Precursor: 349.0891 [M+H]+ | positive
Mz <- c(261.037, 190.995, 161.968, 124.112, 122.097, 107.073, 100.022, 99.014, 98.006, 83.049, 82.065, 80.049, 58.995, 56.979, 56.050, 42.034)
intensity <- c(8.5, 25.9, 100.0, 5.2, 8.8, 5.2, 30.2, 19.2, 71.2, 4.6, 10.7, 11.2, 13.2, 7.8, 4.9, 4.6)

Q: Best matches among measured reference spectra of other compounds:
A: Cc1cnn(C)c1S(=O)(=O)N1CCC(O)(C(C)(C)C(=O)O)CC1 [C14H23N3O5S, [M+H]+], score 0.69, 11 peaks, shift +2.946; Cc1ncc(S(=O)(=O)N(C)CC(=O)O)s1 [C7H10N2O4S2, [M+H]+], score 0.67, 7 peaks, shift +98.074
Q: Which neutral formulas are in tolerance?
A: C13H20N2O5S2 (+1.3 ppm), C11H22FO7PS (+3.0 ppm), C10H13FN6O7 (-3.3 ppm); 56 CHNOPSFCl formulas within 5 ppm
Q: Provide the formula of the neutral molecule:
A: C13H20N2O5S2
Q: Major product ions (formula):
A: 190.995 C5H7N2O2S2+; 161.968 C4H4NO2S2+; 100.022 C4H6NS+; 99.014 C4H5NS+; 98.006 C4H4NS+
Q: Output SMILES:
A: Cc1ncc(S(=O)(=O)N2CCC(O)(C(C)(C)C(=O)O)CC2)s1
Q: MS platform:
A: Orbitrap ID-X
Q: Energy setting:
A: NCE 60%
